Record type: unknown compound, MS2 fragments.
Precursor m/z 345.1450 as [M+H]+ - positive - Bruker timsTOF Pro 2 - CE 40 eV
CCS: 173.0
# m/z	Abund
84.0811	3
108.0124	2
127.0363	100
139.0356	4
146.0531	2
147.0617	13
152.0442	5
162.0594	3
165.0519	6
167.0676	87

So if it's [M+H]+, the molecule itself is 345.1450 - 1.0073 = 344.1377 Da.
Taking C16H22F2N2O2S from the 73 candidates at 10 ppm (+2.1 ppm error, RDBE 6).
Breaking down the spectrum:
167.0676 C10H9F2+, loss of C6H14N2O2S
165.0519 C10H7F2+, loss of C6H16N2O2S
152.0442 C9H6F2+, loss of C7H17N2O2S
139.0356 C8H5F2+, loss of C8H18N2O2S
127.0363 C7H5F2+, loss of C9H18N2O2S
Substructures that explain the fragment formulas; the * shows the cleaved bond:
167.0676 *C(c1cc(F)ccc1F)C1CC1
165.0519 *C(c1cc(F)ccc1F)C1CC1
127.0363 *C(*)c1cc(F)ccc1F
This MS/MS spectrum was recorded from CS(=O)(=O)N1CCC(NC(c2cc(F)ccc2F)C2CC2)CC1, which has the formula C16H22F2N2O2S.
